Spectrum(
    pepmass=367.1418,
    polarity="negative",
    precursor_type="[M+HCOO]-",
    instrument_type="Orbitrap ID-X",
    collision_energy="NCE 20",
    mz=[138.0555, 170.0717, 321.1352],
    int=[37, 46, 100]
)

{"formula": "C18H18N4O2", "precursor_ion": "C19H19N4O4-", "fragments": "321.1352 C18H17N4O2-; 170.0717 C10H8N3-; 138.0555 C7H8NO2-", "groups": "amide; pyridine; furan; imidazole", "smiles": "Cc1cc(C(=O)N2CCc3[nH]cnc3C2c2cccnc2)oc1C"}
